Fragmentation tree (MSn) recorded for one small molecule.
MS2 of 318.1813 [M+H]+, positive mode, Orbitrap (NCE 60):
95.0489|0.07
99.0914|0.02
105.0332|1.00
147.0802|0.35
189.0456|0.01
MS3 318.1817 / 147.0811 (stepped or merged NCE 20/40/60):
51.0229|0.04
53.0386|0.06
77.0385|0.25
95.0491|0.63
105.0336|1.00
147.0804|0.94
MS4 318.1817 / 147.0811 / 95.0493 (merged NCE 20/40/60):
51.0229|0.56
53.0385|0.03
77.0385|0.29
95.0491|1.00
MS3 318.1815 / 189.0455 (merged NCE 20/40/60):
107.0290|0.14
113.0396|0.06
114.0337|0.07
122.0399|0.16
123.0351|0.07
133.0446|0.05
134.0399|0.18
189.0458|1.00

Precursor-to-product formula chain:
C17H24N3O3+, minus C7H13N3O2 gives C10H11O+, minus C4H4 gives C6H7O+
Formula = C17H23N3O3
Smiles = NC(=O)CN1CCN(C(=O)C2(c3ccccc3)CCCO2)CC1
